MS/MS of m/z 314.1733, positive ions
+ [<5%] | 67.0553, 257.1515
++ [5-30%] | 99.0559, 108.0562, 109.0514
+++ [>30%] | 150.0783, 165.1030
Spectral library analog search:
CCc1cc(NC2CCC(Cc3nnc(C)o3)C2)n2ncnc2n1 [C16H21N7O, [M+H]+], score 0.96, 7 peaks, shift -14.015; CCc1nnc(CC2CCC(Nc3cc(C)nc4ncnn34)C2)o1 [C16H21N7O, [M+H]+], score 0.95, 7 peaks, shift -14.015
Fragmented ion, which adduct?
[M+H]+
Molecular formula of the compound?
C15H19N7O
Canonical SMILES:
Cc1cc(NC2CCC(Cc3nnc(C)o3)C2)n2ncnc2n1
MS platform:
Bruker timsTOF Pro 2
Collision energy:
40 eV
CCS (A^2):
173.2
